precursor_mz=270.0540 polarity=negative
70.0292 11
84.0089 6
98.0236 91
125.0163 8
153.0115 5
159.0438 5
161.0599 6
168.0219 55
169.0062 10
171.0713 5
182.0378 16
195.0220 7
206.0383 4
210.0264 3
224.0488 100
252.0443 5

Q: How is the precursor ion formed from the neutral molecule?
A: [M-H]-
Q: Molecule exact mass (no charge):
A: 271.0611
Q: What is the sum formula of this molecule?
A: C12H14ClNO4
Q: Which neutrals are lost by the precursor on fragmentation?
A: CH2O2 (formic acid (or H2O + CO)) to 224.0488
Q: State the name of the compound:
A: 3-[(3-chloro-4-methylphenyl)formamido]-2-hydroxy-2-methylpropanoic acid
Q: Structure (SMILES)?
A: Cc1ccc(C(=O)NCC(C)(O)C(=O)O)cc1Cl
Q: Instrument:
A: Bruker timsTOF Pro 2
Q: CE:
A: 40 eV
Q: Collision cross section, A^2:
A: 163.0
